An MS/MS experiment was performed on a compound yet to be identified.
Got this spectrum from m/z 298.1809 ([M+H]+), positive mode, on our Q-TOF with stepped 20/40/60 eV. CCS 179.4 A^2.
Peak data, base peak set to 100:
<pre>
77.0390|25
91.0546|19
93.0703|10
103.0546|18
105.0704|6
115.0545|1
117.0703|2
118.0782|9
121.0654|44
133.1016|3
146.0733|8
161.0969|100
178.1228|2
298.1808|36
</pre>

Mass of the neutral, [M+H]+ basis: 298.1809 - 1.0073 = 297.1736 Da
Candidates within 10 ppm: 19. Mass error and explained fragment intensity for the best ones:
C16H24FNO3 -1.3 ppm, 99%
C19H23NO2 +2.5 ppm, 99%
C12H20FN7O +7.7 ppm, 100%
Candidate C19H23NO2 preferred (+2.5 ppm, RDBE 9); candidates such as C12H20FN7O achieve the same coverage only with more heteroatom kinds.
Candidate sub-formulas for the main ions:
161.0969 C11H13O+, loss of C8H11NO
121.0654 C8H9O+, loss of C11H15NO
118.0782 C9H10+, loss of C10H14NO2
103.0546 C8H7+, loss of C11H17NO2
93.0703 C7H9+, loss of C12H15NO2
91.0546 C7H7+, loss of C12H17NO2; benzyl/tropylium
77.0390 C6H5+, loss of C13H19NO2; phenyl
Interpreted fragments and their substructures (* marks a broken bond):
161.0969 *C(=O)c1ccc(C(C)(C)C)cc1
121.0654 *CCc1ccc(O)cc1
103.0546 *CCc1ccc(*)cc1
93.0703 *Cc1ccc(*)cc1
The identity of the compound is c1cc(C(C)(C)C)ccc1C(=O)NCCc1ccc(O)cc1, formula C19H23NO2.
